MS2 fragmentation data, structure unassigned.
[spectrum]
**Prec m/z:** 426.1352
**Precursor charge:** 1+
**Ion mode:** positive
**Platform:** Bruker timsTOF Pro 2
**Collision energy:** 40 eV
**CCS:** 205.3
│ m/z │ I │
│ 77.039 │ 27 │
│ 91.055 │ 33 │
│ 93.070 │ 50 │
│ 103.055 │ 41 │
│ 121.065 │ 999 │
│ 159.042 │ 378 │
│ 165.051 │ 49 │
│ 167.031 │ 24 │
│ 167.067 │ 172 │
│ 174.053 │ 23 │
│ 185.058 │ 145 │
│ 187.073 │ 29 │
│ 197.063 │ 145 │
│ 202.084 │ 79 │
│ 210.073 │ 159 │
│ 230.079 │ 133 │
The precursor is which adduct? [M+H]+. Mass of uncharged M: 425.1272. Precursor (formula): C21H23F3NO3S+. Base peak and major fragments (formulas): 210.073 C11H10F2NO+, 167.067 C10H9F2+, 159.042 C8H6F3+. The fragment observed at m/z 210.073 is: C11H10F2NO+. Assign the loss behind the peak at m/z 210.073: C10H13FO2S. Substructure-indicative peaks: 91.055 = benzyl/tropylium; 77.039 = phenyl. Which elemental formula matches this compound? C21H22F3NO3S. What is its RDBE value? 10. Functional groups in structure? amide; benzene ring; trifluoromethyl. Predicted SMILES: CCS(=O)(=O)c1ccc(C(C)NC(=O)C2(c3ccc(C(F)(F)F)cc3)CC2)cc1.
